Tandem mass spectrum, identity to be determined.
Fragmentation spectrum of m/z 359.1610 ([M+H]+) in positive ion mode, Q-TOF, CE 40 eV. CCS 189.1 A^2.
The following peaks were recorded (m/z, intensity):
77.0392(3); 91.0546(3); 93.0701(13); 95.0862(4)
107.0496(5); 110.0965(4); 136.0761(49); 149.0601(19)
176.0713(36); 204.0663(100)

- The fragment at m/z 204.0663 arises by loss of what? C8H13NO2
- Signature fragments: 77.0392 = phenyl
- Elemental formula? C19H22N2O5
- Note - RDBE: 10
- Give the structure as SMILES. COc1cc2cc(C(=O)N3CCC4(C(=O)O)CCCC34)[nH]c2cc1OC
